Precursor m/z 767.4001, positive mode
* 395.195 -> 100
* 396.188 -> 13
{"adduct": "[2M+Na]+", "formula": "C21H28N2O4", "precursor_ion": "C42H56N4NaO8+", "fragments": "395.195 C21H28N2NaO4+", "instrument": "Bruker timsTOF Pro 2", "collision_energy": "20 eV", "ccs": "269.9"}
